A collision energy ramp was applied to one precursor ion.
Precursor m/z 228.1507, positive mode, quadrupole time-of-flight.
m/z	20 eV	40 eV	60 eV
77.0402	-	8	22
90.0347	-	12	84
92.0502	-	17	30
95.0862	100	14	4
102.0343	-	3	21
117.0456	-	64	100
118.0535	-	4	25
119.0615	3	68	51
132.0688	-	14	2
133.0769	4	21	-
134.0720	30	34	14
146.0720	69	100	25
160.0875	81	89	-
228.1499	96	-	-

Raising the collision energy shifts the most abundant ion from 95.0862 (C7H11+) to 117.0456 (C7H5N2+).
1. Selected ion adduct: [M+H-H2O]+
2. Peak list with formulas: 160.0875 C9H10N3+, 146.0720 C8H8N3+, 134.0720 C7H8N3+, 133.0769 C8H9N2+, 132.0688 C8H8N2+, 119.0615 C7H7N2+, 118.0535 C7H6N2+, 117.0456 C7H5N2+
3. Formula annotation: C14H19N3O
4. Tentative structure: n1ccc(C)c(C#N)c1N1CCCC(C)(O)CC1
